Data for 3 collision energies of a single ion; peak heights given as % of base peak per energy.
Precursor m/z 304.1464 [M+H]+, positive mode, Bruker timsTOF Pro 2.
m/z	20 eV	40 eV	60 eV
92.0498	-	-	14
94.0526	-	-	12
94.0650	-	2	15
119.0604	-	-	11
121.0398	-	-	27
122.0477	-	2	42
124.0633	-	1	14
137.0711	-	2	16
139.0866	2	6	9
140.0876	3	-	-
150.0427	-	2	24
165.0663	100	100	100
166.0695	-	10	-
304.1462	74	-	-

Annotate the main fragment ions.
165.0663 C8H9N2O2+; 150.0427 C7H6N2O2+; 137.0711 C7H9N2O+; 124.0633 C6H8N2O+; 122.0477 C6H6N2O+; 121.0398 C6H5N2O+; 119.0604 C7H7N2+; 94.0650 C6H8N+
Assigned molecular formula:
C16H18FN3O2
Any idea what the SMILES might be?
Cc1cc(=O)n(C)cc1NC(=O)NCCc1ccccc1F
